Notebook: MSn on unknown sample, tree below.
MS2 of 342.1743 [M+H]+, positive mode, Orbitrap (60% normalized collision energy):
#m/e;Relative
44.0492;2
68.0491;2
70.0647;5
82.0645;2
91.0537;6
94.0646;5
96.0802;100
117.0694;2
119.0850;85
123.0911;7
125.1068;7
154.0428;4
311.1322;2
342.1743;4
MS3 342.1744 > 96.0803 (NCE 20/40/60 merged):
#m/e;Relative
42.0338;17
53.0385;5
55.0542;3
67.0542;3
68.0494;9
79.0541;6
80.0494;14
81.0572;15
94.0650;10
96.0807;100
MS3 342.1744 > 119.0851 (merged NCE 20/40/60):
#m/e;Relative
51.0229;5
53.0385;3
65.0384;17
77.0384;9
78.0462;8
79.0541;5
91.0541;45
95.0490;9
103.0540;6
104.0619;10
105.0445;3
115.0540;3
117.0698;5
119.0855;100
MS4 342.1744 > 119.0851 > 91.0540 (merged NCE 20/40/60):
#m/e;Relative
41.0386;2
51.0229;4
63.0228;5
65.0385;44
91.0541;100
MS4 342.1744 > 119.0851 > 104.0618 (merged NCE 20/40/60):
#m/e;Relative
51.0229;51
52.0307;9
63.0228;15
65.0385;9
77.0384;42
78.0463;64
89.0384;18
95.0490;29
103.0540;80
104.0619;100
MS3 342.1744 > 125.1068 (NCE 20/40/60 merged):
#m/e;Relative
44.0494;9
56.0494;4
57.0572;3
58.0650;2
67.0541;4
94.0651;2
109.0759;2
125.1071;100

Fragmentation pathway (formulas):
C18H24N5S+ -(C12H14N4S)-> C6H10N+
C18H24N5S+ -(C9H13N5S)-> C9H11+ -(C2H4)-> C7H7+
C18H24N5S+ -(C9H13N5S)-> C9H11+ -(CH3)-> C8H8+
What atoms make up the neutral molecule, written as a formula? C18H23N5S. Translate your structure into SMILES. Cc1ccc(Cc2nn3c(C4CCN(C)CC4)nnc3s2)cc1C.
